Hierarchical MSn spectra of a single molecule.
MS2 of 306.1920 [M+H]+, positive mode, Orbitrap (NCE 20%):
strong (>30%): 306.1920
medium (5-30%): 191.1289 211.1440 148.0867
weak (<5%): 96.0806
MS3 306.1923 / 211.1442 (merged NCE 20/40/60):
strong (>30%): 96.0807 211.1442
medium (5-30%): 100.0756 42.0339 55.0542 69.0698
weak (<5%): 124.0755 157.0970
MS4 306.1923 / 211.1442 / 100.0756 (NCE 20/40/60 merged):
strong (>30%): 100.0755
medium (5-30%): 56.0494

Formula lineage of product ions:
C15H24N5O2+, minus C4H5N3 gives C11H19N2O2+, minus C6H9NO gives C5H10NO+
Formula	C15H23N5O2
Smiles	O=C(CN1CCC(Nc2ccncn2)CC1)N1CCOCC1
